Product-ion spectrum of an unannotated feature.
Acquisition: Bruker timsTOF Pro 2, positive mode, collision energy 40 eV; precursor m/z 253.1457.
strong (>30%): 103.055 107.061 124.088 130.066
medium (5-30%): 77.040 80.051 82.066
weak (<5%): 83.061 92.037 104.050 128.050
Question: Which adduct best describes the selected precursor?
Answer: [M+H]+
Question: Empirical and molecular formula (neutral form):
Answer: C15H16N4
Question: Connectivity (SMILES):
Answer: Cc1cnc(NC(C)c2ccc(C#N)cc2)nc1C
